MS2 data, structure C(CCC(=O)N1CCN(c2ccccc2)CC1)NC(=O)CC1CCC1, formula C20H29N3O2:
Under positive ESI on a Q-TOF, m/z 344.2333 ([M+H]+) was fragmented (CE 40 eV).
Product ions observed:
# s [>30%]
231.1496 86.0601
# m [5-30%]
163.1238 161.1078 120.0815 230.1650 147.0924
# w [<5%]
112.0767 189.1027 71.0496 146.0969 87.0440 106.0654 132.0815 69.0701
CCS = 185.1
